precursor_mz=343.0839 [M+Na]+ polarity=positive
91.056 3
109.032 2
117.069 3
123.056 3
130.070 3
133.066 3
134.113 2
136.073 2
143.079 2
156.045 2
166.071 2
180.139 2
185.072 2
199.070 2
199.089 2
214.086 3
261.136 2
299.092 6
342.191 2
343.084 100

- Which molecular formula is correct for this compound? C14H16N4O3S
- Assign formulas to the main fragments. 299.092 C13H16N4NaOS+
- Losses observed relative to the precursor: CO2 (carbon dioxide) to 299.092
- Which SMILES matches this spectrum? O=C(O)c1csc(CNC(=O)c2ccnn2C2CCCC2)n1
- Which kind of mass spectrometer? Bruker timsTOF Pro 2
- CE: stepped 20/40/60 eV
- CCS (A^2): 238.8
